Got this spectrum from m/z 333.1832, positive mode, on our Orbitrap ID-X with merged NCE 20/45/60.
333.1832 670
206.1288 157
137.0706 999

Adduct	[M+H]+
Formula	C16H21FN6O
Fragments	206.1288 C11H16N3O+, 137.0706 C7H9N2O+
Name	5-fluoro-4-methyl-6-[4-(1,3,5-trimethyl-1H-pyrazole-4-carbonyl)piperazin-1-yl]pyrimidine
Smiles	C1CN(c2ncnc(C)c2F)CCN1C(=O)c1c(C)nn(C)c1C
